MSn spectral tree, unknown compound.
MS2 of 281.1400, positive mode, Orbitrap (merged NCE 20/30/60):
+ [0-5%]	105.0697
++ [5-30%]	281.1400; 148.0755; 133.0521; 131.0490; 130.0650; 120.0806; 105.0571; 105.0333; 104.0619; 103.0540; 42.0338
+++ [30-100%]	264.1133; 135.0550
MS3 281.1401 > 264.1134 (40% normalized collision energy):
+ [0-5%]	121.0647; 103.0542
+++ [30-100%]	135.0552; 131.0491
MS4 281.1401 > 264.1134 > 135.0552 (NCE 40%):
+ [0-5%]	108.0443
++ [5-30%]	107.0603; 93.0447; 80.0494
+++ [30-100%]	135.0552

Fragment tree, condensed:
C16H17N4O+ -(H3N)-> C16H14N3O+
{"adduct": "[M+H]+", "formula": "C16H16N4O", "smiles": "CC(N)c1ccc(C(=O)Nc2ccnc3[nH]ccc23)cc1"}
